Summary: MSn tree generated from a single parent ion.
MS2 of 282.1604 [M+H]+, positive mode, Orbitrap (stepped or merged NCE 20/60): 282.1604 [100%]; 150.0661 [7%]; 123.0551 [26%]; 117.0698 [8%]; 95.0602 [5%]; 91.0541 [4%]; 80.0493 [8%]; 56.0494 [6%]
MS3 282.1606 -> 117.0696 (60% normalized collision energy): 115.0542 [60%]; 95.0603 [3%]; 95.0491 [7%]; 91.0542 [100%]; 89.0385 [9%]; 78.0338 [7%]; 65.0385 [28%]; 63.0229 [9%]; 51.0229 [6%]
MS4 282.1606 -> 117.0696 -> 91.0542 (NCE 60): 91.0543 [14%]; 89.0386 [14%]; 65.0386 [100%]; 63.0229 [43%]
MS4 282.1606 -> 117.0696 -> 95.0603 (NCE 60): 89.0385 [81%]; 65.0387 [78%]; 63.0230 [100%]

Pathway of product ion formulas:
C17H20N3O+ -(C8H11N3O)-> C9H9+ -(C2H2)-> C7H7+
Formula	C17H19N3O
Smiles	NC(=O)c1cnccc1N1CCC(c2ccccc2)CC1
